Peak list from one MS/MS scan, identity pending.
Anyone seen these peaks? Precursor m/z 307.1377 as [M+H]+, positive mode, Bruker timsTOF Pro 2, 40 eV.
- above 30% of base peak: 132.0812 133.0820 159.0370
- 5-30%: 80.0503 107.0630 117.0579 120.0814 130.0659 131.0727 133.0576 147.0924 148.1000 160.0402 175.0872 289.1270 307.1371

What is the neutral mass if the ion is [M+H]+? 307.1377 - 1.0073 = 306.1304 Da.
My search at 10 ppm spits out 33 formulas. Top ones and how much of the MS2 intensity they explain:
C12H17F3N4O2 +0.2 ppm, 66%
C13H21F2N2O2P -1.5 ppm, 74%
C15H16F2N4O +3.9 ppm, 77%
Preferred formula C15H16F2N4O -- +3.9 ppm, RDBE 9, strongest fragment support.
Fragments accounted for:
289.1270 C15H15F2N4+, loss of water (H2O)
175.0872 C10H11N2O+, loss of C5H6F2N2
159.0370 C6H5F2N2O+, loss of C9H12N2
148.1000 C9H12N2+, loss of C6H5F2N2O
133.0576 C5H7F2N2+, loss of C10H10N2O
132.0812 C9H10N+, loss of C6H7F2N3O
We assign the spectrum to N-[cyclopropyl(pyridin-4-yl)methyl]-5-(difluoromethyl)-1-methyl-1H-pyrazole-3-carboxamide, formula C15H16F2N4O, SMILES Cn1nc(C(=O)NC(c2ccncc2)C2CC2)cc1C(F)F.
